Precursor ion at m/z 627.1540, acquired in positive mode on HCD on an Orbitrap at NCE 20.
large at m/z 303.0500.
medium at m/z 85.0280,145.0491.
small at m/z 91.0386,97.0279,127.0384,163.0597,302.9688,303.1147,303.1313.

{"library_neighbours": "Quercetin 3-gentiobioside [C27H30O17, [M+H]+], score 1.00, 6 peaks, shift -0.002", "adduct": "[M+H]+", "formula": "C27H30O17", "class": "Phenylpropanoids and polyketides > Flavonoids > Flavonoid glycosides", "smiles": "O=c1c(OC2OC(CO)C(OC3OC(CO)C(O)C(O)C3O)C(O)C2O)c(-c2ccc(O)c(O)c2)oc2cc(O)cc(O)c12"}
